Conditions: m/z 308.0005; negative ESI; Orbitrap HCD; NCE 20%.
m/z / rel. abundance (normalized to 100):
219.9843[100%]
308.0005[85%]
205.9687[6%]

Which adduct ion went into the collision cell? [M-H]-. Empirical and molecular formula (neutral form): C10H12ClNO6S. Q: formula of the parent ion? C10H11ClNO6S-. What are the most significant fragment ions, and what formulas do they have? 219.9843 C7H7ClNO3S-, 205.9687 C6H5ClNO3S-. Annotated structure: c1c(Cl)ccc(S(=O)(=O)NCC(O)C(=O)O)c1OC.
